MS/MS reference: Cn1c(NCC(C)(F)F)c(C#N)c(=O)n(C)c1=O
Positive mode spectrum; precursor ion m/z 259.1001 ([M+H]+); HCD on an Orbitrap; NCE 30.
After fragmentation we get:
# +++, above 30% of base peak
239.094, 259.100, 182.073, 134.071
# ++, 5-30%
162.066, 219.088, 143.062, 200.083, 154.077, 141.046, 155.062, 107.060, 183.057
# +, below 5%
107.024, 109.040, 139.050, 154.054, 82.029, 135.055
